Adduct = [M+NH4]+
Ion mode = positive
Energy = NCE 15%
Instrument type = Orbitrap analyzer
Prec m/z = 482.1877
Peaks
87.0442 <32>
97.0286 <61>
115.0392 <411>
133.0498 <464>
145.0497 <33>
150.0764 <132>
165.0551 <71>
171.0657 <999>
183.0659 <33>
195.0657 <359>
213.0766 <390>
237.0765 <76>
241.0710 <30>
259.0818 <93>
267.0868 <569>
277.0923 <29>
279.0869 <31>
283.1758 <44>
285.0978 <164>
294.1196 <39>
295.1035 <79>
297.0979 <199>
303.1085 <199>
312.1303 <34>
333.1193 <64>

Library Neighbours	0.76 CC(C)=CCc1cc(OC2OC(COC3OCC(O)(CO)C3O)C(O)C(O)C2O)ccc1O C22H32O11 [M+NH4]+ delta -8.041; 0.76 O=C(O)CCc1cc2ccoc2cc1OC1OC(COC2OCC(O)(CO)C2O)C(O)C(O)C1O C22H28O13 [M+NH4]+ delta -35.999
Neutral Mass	464.1530
Formula	C19H28O13
Fragments	267.0868 C13H15O6+; 213.0766 C10H13O5+; 171.0657 C8H11O4+; 133.0498 C5H9O4+; 115.0392 C5H7O3+
Rdbe	6
Smiles	COc1cc(OC2OC(COC3OCC(O)(CO)C3O)C(O)C(O)C2O)cc(OC)c1O
